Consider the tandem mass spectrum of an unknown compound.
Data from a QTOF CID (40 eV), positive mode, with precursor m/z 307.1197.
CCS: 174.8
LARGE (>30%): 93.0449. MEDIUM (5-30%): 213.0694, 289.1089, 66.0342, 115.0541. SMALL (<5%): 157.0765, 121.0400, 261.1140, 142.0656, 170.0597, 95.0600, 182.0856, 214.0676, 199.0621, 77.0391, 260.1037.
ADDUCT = [M+H]+
FORMULA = C17H14N4O2
SMILES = Cc1cnc(C(=O)Nc2cccnc2Oc2ccccc2)cn1
